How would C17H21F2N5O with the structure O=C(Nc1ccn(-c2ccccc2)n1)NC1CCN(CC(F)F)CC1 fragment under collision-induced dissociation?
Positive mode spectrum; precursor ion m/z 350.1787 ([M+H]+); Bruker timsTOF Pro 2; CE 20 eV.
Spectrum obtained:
strong (>30%): 165.1205 [C7H15F2N2+] 186.0668 [C10H8N3O+]
medium (5-30%): 148.0939 [C7H12F2N+] 350.1796 [C17H22F2N5O+]
CCS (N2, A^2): 184.5
